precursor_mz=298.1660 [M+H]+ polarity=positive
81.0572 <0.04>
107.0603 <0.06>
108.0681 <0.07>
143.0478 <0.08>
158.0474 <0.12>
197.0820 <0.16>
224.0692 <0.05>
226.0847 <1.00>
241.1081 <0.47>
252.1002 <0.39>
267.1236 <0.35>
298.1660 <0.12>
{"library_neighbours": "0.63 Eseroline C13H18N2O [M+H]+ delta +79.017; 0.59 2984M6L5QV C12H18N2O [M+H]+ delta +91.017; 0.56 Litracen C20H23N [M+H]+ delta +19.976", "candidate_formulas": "C16H19N5O (-0.8 ppm), C8H23N7O3S (+1.4 ppm), C13H28FNOS2 (-3.1 ppm); 10 CHNOPSFCl formulas within 5 ppm", "formula": "C16H19N5O", "class": "Organic nitrogen compounds > Organonitrogen compounds > Amines", "smiles": "CN1CCN(c2cc3c(nn2)Oc2ccccc2N3C)CC1", "name": "Pipofezine", "instrument": "Orbitrap ID-X, MSn scans merged into one pseudo-MS2", "collision_energy": "stepped or merged NCE 20/40/45/60"}
